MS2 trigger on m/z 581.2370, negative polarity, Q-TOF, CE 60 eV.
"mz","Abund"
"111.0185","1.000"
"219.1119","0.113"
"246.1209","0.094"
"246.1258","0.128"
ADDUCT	[2M-H]-
FORMULA	C14H17N3O4
SMILES	C(=O)(NCCn1cnc(C(=O)O)c1)c1occc1C(C)C
NAME	1-(2-{[3-(propan-2-yl)furan-2-yl]formamido}ethyl)-1H-imidazole-4-carboxylic acid
